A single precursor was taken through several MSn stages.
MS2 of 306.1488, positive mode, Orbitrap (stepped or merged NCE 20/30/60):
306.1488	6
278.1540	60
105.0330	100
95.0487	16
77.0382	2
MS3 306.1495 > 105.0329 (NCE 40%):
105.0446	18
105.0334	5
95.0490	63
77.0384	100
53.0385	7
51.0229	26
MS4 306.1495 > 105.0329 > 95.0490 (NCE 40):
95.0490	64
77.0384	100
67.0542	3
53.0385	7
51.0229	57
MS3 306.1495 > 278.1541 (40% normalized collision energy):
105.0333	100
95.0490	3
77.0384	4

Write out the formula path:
C20H20NO2+ -(C13H15NO)-> C7H5O+
C20H20NO2+ -(CO)-> C19H20NO+
adduct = [M+H-H2O]+
formula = C20H21NO3
smiles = O=C(OC1(C(=O)Nc2ccccc2)CCCCC1)c1ccccc1
